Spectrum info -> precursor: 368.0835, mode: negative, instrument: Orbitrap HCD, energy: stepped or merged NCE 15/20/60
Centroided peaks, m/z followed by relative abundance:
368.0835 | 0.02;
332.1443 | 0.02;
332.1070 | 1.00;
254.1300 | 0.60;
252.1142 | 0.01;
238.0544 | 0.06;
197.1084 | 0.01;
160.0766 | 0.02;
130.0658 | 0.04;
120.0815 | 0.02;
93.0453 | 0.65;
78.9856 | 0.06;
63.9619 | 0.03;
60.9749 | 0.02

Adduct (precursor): [M+Cl]-. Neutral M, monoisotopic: 333.1147. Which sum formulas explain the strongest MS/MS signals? 332.1070 C16H18N3O3S-, 254.1300 C15H16N3O-, 238.0544 C11H12NO3S-, 130.0658 C9H8N-, 93.0453 C5H5N2-, 78.9856 CH3O2S-. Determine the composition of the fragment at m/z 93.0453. C5H5N2-. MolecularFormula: C16H19N3O3S. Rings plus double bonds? 9. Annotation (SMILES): Cc1ccc(C)c(N(CC(=O)Nc2cccnc2)S(C)(=O)=O)c1. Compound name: 2-[2,5-dimethyl(methylsulfonyl)anilino]-N-(3-pyridinyl)acetamide.
